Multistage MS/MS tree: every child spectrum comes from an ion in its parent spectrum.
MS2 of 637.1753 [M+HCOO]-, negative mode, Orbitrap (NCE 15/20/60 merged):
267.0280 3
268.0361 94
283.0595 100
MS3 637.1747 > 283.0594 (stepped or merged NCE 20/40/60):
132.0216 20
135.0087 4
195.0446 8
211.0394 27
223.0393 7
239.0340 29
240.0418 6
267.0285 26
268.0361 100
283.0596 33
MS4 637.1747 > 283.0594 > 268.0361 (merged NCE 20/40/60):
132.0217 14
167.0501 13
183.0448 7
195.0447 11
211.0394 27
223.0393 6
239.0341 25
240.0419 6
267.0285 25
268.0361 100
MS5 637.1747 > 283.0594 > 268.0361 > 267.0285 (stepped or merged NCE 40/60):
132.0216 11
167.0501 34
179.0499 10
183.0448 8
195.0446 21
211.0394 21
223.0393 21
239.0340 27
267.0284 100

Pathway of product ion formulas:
C29H33O16- -(C13H22O11)-> C16H11O5- -(CH3)-> C15H8O5- -(H)-> C15H7O5-
{"formula": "C28H32O14", "smiles": "COc1ccc(-c2coc3cc(OC4OC(COC5OC(C)C(O)C(O)C5O)C(O)C(O)C4O)cc(O)c3c2=O)cc1"}
